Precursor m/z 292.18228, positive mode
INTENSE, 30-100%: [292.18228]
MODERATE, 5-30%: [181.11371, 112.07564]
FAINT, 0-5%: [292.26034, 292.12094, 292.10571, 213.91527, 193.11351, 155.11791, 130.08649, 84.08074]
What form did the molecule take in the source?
[M+H]+
So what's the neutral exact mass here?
291.1747
Formula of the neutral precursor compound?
C16H22FN3O
Please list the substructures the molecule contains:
amide; secondary amine; aniline nitrogen; benzene ring; piperazine; pyrrolidine; aryl fluoride
Structure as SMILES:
CC1(C(=O)N2CCN(c3ccccc3F)CC2)CCNC1
Which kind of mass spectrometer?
Orbitrap ID-X
Which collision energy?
15% (normalized)
